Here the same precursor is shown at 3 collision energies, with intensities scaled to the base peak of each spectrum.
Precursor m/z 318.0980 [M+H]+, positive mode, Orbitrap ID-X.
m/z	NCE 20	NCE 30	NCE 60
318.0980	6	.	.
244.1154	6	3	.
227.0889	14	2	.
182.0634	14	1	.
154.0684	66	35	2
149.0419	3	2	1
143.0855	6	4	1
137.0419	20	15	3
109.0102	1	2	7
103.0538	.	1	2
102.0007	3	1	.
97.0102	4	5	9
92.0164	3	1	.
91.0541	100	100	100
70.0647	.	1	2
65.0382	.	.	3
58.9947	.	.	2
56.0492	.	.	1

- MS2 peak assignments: 182.0634 C9H12NOS+, 154.0684 C8H12NS+, 137.0419 C8H9S+, 91.0541 C7H7+
- What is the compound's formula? C17H19NOS2
- Proposed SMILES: O=C(CSCc1ccccc1)NCC1(c2ccsc2)CC1
